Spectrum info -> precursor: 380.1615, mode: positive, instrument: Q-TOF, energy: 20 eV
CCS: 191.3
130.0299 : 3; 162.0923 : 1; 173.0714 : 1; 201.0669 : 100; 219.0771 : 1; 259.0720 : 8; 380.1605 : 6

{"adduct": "[M+H]+", "neutral_mass": "379.1532", "formula": "C21H21N3O4", "fragments": "259.0720 C13H11N2O4+; 201.0669 C11H9N2O2+", "rdbe": "13", "smiles": "O(CC(=O)Nc1cc(C)ccc1C)C(=O)c1nn(CC)c(=O)c2ccccc12"}
